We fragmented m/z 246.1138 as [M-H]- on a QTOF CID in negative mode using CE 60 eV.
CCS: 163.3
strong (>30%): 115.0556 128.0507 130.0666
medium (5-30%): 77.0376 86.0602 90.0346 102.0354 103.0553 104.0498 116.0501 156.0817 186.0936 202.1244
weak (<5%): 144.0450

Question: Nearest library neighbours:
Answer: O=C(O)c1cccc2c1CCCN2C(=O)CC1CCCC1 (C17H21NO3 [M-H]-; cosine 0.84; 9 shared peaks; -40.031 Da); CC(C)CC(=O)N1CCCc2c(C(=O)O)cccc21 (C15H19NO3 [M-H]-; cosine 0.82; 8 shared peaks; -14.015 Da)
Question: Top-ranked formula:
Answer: C14H17NO3
Question: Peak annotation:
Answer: 202.1244 C13H16NO-; 130.0666 C9H8N-; 128.0507 C9H6N-; 116.0501 C8H6N-; 115.0556 C9H7-; 103.0553 C8H7-; 90.0346 C6H4N-; 86.0602 C4H8NO-
Question: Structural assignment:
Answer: CC(C)C(=O)N1CCCc2c(C(=O)O)cccc21
